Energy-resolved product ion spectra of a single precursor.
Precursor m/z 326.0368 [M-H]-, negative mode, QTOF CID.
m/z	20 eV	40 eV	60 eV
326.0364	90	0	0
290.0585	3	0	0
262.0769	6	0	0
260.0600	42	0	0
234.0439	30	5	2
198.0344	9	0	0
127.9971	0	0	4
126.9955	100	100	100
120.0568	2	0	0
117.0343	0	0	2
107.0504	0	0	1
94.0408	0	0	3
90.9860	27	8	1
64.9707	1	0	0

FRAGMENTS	260.0600 C13H11ClN3O-, 234.0439 C11H9ClN3O-, 126.9955 C6H4ClO-, 90.9860 C2H3O2S-
FORMULA	C13H14ClN3O3S
SMILES	O=S1(=O)CCc2nnc(COc3ccc(Cl)cc3)n2CC1
